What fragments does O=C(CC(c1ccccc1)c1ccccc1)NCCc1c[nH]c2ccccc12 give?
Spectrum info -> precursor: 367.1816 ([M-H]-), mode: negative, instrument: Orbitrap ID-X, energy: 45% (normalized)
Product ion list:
m/z  intensidad (%)  asignación
224.1064  100  C15H14NO-
207.0800  10  C15H11O-
179.0852  4  C14H11-
159.0915  14  C10H11N2-
131.0492  6  C9H7O-
130.0652  6  C9H8N-
92.0497  27
41.9979  69  CNO-
